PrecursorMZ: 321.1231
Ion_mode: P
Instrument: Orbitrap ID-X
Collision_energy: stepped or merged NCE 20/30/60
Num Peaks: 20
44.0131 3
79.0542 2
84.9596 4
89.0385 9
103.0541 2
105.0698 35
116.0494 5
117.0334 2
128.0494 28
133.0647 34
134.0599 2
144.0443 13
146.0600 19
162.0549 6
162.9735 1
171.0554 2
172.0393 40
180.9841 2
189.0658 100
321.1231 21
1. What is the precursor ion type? [M+H]+
2. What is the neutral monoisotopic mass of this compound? 320.1161
3. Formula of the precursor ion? C19H17N2O3+
4. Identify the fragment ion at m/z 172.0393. C10H6NO2+
5. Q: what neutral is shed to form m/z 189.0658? C9H8O
6. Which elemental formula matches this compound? C19H16N2O3
7. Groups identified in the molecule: amide; benzene ring; pyridine
8. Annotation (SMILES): CC1Oc2ccccc2C1NC(=O)c1c[nH]c(=O)c2ccccc12
